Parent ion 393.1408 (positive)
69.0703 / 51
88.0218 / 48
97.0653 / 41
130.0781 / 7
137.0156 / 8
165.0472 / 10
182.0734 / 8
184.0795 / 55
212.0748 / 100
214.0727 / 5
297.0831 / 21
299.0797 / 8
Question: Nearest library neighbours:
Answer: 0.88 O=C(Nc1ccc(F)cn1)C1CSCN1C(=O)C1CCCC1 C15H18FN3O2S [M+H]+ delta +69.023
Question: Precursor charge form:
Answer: [M+H]+
Question: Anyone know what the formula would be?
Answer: C20H25ClN2O2S
Question: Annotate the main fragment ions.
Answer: 212.0748 C10H14NO2S+; 184.0795 C9H14NOS+; 97.0653 C6H9O+; 88.0218 C3H6NS+; 69.0703 C5H9+
Question: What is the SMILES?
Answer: O=C(NCC1(c2ccc(Cl)cc2)CC1)C1CSCN1C(=O)C1CCCC1
Question: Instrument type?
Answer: Bruker timsTOF Pro 2
Question: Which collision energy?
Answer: 20/40/60 eV combined
Question: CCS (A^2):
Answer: 187.6
